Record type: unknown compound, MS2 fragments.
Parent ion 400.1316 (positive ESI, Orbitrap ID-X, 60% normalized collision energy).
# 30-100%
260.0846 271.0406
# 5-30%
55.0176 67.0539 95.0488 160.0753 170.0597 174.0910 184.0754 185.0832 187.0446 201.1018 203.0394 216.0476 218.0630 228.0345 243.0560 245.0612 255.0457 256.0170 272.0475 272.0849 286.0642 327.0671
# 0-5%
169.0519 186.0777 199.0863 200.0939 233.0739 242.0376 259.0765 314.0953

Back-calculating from [M+H]+, 400.1316 - 1.0073 yields a neutral mass of 399.1243 Da.
There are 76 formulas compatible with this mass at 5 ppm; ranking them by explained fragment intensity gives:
C12H17N9O7 -1.9 ppm, 98%
C20H21N3O4S -2.4 ppm, 98%
C14H22N7O3PS +0.2 ppm, 97%
C13H18FN9O3S +1.5 ppm, 97%
C15H22ClN7O2S -0.2 ppm, 91%
Both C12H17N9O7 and C20H21N3O4S rationalize the MS/MS pattern to the same extent, and the correct formula is C20H21N3O4S (-2.4 ppm, RDBE 12).
With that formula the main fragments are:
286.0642 C14H12N3O2S+, loss of C6H10O2
272.0849 C14H14N3OS+, loss of C6H8O3
272.0475 C13H10N3O2S+, loss of C7H12O2
260.0846 C13H14N3OS+, loss of C7H8O3
160.0753 C10H10NO+, loss of C10H12N2O3S
67.0539 C5H7+, loss of C15H15N3O4S
55.0176 C3H3O+, loss of C17H19N3O3S
These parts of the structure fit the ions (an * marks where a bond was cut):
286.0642 *C(=O)Nc1nc(-c2c(C)[nH]c3ccc(OC)cc23)cs1
260.0846 *Nc1nc(-c2c(C)[nH]c3ccc(OC)cc23)cs1
160.0753 *c1c(C)[nH]c2ccc(OC)cc12
The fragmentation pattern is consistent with c1(-c2csc(NC(=O)C3CC(=O)OC3(C)C)n2)c(C)[nH]c2ccc(OC)cc12, formula C20H21N3O4S.
